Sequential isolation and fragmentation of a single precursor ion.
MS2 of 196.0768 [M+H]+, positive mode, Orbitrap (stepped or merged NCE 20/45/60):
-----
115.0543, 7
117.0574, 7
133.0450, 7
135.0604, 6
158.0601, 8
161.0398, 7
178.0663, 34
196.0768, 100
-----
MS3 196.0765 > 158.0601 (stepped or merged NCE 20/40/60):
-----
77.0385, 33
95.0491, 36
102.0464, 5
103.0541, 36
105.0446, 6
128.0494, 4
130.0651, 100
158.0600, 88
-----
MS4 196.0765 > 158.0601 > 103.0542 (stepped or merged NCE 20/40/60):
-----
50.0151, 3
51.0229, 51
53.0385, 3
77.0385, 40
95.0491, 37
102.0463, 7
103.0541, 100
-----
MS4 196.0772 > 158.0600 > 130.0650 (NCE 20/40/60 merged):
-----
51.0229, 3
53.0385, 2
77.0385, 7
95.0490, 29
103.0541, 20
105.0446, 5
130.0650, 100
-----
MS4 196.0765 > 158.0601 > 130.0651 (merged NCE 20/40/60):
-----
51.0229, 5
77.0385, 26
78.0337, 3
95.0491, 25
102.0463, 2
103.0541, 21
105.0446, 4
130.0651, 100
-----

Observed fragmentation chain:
C10H11FNO2+ -(FH3O)-> C10H8NO+ -(C2HNO)-> C8H7+
C10H11FNO2+ -(FH3O)-> C10H8NO+ -(CO)-> C9H8N+
C10H11FNO2+ -(FH3O)-> C10H8NO+ -(CO)-> C9H8N+
Formula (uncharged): C10H10FNO2. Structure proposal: O=C(O)c1ccc(F)c2c1CNCC2.
